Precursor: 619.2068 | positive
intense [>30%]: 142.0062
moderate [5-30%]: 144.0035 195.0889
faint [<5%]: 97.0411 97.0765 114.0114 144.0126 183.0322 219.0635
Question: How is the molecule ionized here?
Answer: [2M+H]+
Question: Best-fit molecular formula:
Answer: C13H16ClN5O2
Question: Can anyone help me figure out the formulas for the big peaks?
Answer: 183.0322 C8H8ClN2O+; 142.0062 C6H5ClNO+
Question: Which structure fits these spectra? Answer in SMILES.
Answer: Cn1cc(Cl)cc1C(=O)N1CCC(O)(Cn2ccnn2)C1
Question: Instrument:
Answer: Bruker timsTOF Pro 2
Question: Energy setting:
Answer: 60 eV
Question: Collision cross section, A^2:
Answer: 225.3
